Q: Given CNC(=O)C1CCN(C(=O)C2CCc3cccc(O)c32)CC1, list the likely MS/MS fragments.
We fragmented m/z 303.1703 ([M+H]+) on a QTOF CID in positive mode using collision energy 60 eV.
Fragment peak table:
77.039 139 C6H5+
79.054 239 C6H7+
84.081 193 C5H10N+
94.065 38 C6H8N+
103.055 199 C8H7+
105.070 999 C8H9+
107.050 54 C7H7O+
112.076 214 C6H10NO+
115.055 163 C9H7+
131.050 62 C9H7O+
133.065 998 C9H9O+
Collision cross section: 170.8
